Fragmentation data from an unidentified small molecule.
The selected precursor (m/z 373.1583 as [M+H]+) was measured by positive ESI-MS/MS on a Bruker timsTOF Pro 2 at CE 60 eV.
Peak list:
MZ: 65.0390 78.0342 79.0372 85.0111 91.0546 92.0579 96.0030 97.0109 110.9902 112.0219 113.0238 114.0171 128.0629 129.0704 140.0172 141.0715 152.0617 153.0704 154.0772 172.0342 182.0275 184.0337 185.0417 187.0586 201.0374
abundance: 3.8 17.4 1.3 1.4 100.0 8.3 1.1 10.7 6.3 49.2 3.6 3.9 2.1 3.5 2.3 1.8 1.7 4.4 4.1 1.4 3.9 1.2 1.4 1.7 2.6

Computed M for [M+H]+: 373.1583 - 1.0073 = 372.1510
There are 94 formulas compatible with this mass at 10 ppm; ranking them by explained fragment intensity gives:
C11H26FN6O3PS +0.4 ppm, 97%
C20H24N2O3S +0.7 ppm, 97%
C14H25N6O2PS +3.5 ppm, 97%
Tied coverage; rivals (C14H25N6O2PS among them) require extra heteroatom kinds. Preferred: C20H24N2O3S, +0.7 ppm, RDBE 10.
Interpreting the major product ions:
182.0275 C8H8NO2S+, loss of C12H17NO
153.0704 C12H9+, loss of C8H16N2O3S
112.0219 C5H6NS+, loss of C15H19NO3
110.9902 C5H3OS+, loss of C15H22N2O2
97.0109 C5H5S+, loss of C15H20N2O3
91.0546 C7H7+, loss of C13H18N2O3S; benzyl/tropylium
78.0342 C5H4N+, loss of C15H21NO3S
Structural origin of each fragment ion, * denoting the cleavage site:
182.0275 *C(=O)c1ccc(CNC(C)=O)s1
112.0219 *NCc1ccc(*)s1
110.9902 *C(=O)c1ccc(*)s1
97.0109 *Cc1ccc(*)s1
The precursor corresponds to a C20H24N2O3S species with structure CC(=O)NCc1ccc(C(=O)N(Cc2ccccc2)CC2(CO)CC2)s1.
